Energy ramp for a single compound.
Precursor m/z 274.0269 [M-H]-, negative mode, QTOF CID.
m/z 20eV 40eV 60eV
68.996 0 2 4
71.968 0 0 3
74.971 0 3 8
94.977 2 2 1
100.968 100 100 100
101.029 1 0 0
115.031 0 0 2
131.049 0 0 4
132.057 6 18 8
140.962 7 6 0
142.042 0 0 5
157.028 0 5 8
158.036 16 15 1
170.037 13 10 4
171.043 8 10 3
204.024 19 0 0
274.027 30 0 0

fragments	204.024 C9H6N3OS-; 158.036 C8H4N3O-; 132.057 C7H6N3-; 100.968 CF3S-
formula	C10H8F3N3OS
smiles	O=C(CSC(F)(F)F)Nc1cccc2cn[nH]c12
